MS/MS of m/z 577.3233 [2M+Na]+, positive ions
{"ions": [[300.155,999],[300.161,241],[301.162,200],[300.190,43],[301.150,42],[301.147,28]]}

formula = C16H23NO3
precursor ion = C32H46N2NaO6+
instrument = Bruker timsTOF Pro 2
collision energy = 20 eV
ccs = 231.4
